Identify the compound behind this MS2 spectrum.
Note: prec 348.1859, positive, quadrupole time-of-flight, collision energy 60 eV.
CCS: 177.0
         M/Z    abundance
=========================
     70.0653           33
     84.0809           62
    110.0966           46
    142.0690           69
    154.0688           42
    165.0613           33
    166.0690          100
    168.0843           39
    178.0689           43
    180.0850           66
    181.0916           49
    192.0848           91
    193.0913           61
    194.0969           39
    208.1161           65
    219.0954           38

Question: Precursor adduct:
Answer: [M+H]+
Question: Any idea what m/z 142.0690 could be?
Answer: C7H12NS+
Question: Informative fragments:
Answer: 84.0809 = tetrahydropyridinium (piperidine type)
Question: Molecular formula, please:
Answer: C17H25N5OS
Question: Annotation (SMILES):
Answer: CC(C(=O)N1CCCCC1c1nc(C(C)(C)C)cs1)n1cncn1
